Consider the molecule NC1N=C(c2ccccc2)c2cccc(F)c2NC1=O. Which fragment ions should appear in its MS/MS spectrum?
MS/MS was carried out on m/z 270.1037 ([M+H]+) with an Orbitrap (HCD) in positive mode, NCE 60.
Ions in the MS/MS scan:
Big peaks, above 30% of base peak at m/z 225.0821 [C14H10FN2+].
Mid-size peaks, 5-30% at m/z 147.0350 [C8H4FN2+], 178.0650 [C13H8N+].
Small peaks, below 5% at m/z 122.0397 [C7H5FN+], 169.0646, 196.0755.
